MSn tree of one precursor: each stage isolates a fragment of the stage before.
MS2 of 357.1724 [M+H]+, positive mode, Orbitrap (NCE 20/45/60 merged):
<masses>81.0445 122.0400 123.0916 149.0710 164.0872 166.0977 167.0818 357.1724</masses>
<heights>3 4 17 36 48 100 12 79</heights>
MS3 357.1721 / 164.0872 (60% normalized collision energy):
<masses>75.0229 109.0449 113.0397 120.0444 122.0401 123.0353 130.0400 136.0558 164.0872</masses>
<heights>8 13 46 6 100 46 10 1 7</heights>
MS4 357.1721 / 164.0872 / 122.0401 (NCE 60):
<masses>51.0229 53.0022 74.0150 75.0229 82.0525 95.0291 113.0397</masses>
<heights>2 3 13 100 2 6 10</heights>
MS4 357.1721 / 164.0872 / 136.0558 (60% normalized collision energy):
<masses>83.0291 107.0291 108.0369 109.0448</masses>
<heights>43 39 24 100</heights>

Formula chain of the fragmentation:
C19H22FN4O2+, minus C9H11N3O2 gives C10H11FN+, minus C3H6 gives C7H5FN+
C19H22FN4O2+, minus C9H11N3O2 gives C10H11FN+, minus C2H4 gives C8H7FN+
Molecular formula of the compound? C19H21FN4O2. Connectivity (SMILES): c1nc2n(c1C(=O)NC1CCCN(c3ccccc3F)C1=O)CCCC2.
